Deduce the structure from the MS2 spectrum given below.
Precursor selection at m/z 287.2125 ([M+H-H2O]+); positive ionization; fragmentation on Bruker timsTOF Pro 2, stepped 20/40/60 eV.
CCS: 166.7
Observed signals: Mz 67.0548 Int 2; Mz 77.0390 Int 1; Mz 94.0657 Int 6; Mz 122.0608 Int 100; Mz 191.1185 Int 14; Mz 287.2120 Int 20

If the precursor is [M+H-H2O]+, then M = 287.2125 + 17.0033 = 304.2158 Da.
9 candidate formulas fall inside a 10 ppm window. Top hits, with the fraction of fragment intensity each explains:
C15H29FN2O3 -1.4 ppm, 6%
C18H28N2O2 +2.3 ppm, 100%
C16H33O3P -3.1 ppm, 13%
C17H33ClO2 -3.7 ppm, 13%
C11H25FN8O +7.4 ppm, 100%
Fragment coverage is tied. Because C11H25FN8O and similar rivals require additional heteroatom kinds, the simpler C18H28N2O2 is chosen (+2.3 ppm; RDBE 6).
Interpreting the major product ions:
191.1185 C11H15N2O+, loss of C7H12
122.0608 C7H8NO+, loss of C11H19N
94.0657 C6H8N+, loss of C12H19NO
These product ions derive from C1(C)(O)CCCCC1C1CCCN1C(=O)c1ccc(C)n1C, molecular formula C18H28N2O2.
